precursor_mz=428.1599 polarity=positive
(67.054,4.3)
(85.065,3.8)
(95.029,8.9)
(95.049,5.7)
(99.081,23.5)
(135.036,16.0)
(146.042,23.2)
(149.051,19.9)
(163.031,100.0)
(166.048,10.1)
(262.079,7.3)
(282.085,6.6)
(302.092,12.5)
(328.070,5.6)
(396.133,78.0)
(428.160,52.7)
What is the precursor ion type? [M+H]+. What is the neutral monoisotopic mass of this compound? 427.1519. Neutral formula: C20H21F4N3O3. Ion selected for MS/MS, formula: C20H22F4N3O3+. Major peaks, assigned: 396.133 C19H18F4N3O2+; 146.042 C6H6F2NO+; 99.081 C6H11O+. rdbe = 10. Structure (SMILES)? COCC1(CC(=O)N2CCC(c3nc(-c4ccc(F)cc4)no3)(C(F)(F)F)C2)CC1. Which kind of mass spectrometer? Bruker timsTOF Pro 2. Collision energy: 20/40/60 eV combined. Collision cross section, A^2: 197.1.
